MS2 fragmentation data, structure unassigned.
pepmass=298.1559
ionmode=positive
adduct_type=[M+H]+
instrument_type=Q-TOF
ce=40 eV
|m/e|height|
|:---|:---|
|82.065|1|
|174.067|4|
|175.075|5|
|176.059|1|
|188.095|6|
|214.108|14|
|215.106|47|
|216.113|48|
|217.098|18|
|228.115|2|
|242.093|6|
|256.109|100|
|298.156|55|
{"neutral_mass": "297.1477", "precursor_ion": "C17H20N3O2+", "fragments": "256.109 C14H14N3O2+, 242.093 C13H12N3O2+, 216.113 C12H14N3O+, 188.095 C11H12N2O+, 174.067 C9H8N3O+", "formula": "C17H19N3O2", "rdbe": "10", "groups": "amide, benzene ring, pyrimidine", "smiles": "C=CCCC(=O)Nc1ccc2nc3n(c(=O)c2c1)CCCC3"}
